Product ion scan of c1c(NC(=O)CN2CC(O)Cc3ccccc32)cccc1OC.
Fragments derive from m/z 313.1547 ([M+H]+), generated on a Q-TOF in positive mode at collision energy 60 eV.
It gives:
high, 30-100%: 91.0547 115.0548 117.0580 118.0653 130.0659 132.0816 144.0813 | mid, 5-30%: 77.0387 104.0503 117.0704 143.0734 162.0919
CCS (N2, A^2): 175.5
